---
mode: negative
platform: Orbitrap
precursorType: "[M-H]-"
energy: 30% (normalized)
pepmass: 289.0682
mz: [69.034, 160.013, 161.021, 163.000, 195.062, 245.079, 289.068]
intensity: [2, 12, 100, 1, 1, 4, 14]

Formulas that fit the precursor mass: C10H20ClFO4S (0.0 ppm), C9H20FO5PS (+0.6 ppm), C9H12F2N6OS (-2.3 ppm), C13H13F3O4 (-3.9 ppm); 30 CHNOPSFCl formulas within 5 ppm
Identify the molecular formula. C13H13F3O4
Major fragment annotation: 245.079 C12H12F3O2-
Which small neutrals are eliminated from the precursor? CO2 (carbon dioxide) to 245.079
Anyone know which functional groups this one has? carboxylic acid; benzene ring; trifluoromethyl
Proposed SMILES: O=C(O)c1ccc(OC2CCOCC2)c(C(F)(F)F)c1
